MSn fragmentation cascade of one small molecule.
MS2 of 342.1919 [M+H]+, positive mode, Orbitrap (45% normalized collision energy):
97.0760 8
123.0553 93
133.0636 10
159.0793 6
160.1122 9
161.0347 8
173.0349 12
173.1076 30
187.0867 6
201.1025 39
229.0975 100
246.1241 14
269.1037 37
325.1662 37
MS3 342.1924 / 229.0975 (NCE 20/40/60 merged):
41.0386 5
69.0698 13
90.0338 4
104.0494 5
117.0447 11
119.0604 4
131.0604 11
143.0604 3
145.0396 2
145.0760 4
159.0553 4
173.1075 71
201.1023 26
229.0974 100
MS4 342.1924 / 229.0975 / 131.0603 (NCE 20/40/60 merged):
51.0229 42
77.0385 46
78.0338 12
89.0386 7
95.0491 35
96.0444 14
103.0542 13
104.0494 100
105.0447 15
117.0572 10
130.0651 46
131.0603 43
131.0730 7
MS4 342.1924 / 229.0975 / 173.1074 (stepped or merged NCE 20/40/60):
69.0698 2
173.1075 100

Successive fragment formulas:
C18H24N5O2+, minus C5H11N3 gives C13H13N2O2+, minus C5H6O2 gives C8H7N2+
C18H24N5O2+, minus C5H11N3 gives C13H13N2O2+, minus C2O2 gives C11H13N2+
{"formula": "C18H23N5O2", "smiles": "c1(C(=O)Nc2ccc(C(N)=O)c(N3CCCCC3)c2)cc(C)nn1C"}
